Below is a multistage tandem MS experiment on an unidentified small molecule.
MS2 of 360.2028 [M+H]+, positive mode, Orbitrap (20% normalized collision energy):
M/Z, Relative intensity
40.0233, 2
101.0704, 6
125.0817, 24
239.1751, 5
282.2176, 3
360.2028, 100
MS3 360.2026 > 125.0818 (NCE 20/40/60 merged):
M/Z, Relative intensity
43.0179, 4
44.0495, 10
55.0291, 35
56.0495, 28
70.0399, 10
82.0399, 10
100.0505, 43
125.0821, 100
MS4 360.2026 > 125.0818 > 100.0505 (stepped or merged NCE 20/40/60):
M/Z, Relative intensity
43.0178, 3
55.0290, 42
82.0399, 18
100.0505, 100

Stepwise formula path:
C18H26N5O3+ -(C13H17NO3)-> C5H9N4+
1. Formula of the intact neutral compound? C18H25N5O3
2. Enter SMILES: COc1ccc(CC(C)CNC(=O)N2CCn3cnnc3C2)cc1OC
